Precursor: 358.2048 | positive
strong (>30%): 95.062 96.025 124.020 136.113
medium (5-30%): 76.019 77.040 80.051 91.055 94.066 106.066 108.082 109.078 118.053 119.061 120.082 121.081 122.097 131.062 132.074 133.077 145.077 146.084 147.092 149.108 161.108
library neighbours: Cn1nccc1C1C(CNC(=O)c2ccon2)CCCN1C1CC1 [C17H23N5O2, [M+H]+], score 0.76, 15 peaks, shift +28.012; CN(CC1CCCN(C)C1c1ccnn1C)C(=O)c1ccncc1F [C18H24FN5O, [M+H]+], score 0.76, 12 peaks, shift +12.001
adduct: [M+H]+
candidate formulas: C19H24FN5O (+2.9 ppm), C14H33ClN3O3P (+7.6 ppm), C10H28ClN9O3 (-8.0 ppm); 38 CHNOPSFCl formulas within 10 ppm
formula: C19H24FN5O
groups: amide; tertiary amine; pyridine; piperidine; pyrazole; aryl fluoride
smiles: n1(C)nccc1C1C(CNC(=O)c2ccncc2F)CCCN1C1CC1
instrument: Bruker timsTOF Pro 2
collision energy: 60 eV
ccs: 185.2
